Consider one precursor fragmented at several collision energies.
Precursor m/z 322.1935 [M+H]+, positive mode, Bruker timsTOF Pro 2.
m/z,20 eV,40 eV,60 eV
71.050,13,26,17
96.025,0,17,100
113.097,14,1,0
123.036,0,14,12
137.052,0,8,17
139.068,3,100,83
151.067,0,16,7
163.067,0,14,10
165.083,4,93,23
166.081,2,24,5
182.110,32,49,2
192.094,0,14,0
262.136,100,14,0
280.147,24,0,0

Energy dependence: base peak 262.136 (C14H17FN3O+) at low CE -> 96.025 (C5H3FN+) at high CE.
1. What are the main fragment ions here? 280.147 C14H19FN3O2+, 262.136 C14H17FN3O+, 192.094 C10H11FN3+, 182.110 C9H13FN3+, 166.081 C8H9FN3+, 165.083 C9H10FN2+, 163.067 C9H8FN2+, 151.067 C8H8FN2+
2. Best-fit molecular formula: C17H24FN3O2
3. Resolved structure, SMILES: N1(c2cccc(F)n2)CCN(C(=O)C2(OC(C)C)CCC2)CC1
